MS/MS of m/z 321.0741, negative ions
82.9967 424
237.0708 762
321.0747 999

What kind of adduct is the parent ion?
[M-H]-
Which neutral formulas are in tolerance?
C7H20ClFN6OS2 (+0.4 ppm), C15H18N2O2S2 (+1.3 ppm), C11H18N2O7S (-6.5 ppm), C7H21Cl2N6O2P (-8.4 ppm), C10H16FN4O5P (-8.9 ppm); 84 CHNOPSFCl formulas within 10 ppm
Molecular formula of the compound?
C15H18N2O2S2
What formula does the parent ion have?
C15H17N2O2S2-
Top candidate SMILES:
CC(C)C(CNC(=O)c1cccs1)NC(=O)c1cccs1
MS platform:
Bruker timsTOF Pro 2
Collision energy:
stepped 20/40/60 eV
Collision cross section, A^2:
176.9
